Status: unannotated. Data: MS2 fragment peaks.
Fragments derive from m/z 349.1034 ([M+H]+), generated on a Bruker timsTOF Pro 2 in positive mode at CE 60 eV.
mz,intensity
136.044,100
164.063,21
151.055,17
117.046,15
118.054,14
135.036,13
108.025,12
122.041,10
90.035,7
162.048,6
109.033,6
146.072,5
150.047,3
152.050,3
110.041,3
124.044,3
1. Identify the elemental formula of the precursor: C15H12F3N6O+
2. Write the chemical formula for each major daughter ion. 152.050 C8H7FNO+; 110.041 C6H5FN+
3. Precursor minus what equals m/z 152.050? C7H5F2N5
4. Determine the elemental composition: C15H11F3N6O
5. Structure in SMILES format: n1(-c2ccc(F)c(NCC(=O)Nc3cc(F)ccc3F)c2)cnnn1
6. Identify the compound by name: N-(2,5-difluorophenyl)-2-{[2-fluoro-5-(1H-1,2,3,4-tetrazol-1-yl)phenyl]amino}acetamide
